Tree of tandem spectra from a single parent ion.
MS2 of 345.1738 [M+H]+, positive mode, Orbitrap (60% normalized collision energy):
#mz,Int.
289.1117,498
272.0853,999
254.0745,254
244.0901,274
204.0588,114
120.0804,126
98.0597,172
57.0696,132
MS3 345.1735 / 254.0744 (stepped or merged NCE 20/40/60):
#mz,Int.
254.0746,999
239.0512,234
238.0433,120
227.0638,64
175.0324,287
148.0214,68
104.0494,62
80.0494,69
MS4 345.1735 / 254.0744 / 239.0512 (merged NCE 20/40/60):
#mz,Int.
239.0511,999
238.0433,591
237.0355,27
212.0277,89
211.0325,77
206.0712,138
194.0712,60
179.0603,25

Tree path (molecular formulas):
C18H25N4OS+, minus C4H13NO gives C14H12N3S+, minus CH3 gives C13H9N3S+
formula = C18H24N4OS
smiles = CC(C)(C)NC(=O)C1CCN(c2ncnc3sc4c(c23)CCC4)C1
